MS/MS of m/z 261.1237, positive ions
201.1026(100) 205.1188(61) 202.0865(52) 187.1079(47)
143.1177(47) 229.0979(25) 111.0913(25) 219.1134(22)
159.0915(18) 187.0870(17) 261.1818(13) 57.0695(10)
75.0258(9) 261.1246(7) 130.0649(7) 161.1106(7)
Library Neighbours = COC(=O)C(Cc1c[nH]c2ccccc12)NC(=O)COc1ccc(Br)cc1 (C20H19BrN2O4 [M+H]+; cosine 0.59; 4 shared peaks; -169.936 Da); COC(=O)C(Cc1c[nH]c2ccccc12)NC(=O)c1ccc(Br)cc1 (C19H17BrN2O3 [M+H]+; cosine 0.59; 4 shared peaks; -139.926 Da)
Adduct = [M+H]+
Candidate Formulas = C6H18ClFN6O2 (+0.2 ppm), C14H16N2O3 (+1.3 ppm), C7H16N8OS (-1.4 ppm); 9 CHNOPSFCl formulas within 5 ppm
Formula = C14H16N2O3
Instrument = Orbitrap ID-X
Collision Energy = NCE 15%
